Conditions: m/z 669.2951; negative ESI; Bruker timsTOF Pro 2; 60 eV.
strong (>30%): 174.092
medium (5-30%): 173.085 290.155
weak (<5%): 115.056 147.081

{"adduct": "[2M-H]-", "formula": "C21H21NO3", "name": "2-{3-[cyclopropyl(2,3-dihydro-1H-inden-1-yl)carbamoyl]phenyl}acetic acid", "smiles": "O=C(O)Cc1cccc(C(=O)N(C2CC2)C2CCc3ccccc32)c1"}
